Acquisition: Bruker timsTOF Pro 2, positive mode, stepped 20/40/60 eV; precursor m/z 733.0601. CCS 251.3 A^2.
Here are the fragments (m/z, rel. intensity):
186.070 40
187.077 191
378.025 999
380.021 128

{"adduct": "[2M+Na]+", "neutral_mass": "355.0348", "formula": "C15H14FNO4S2"}
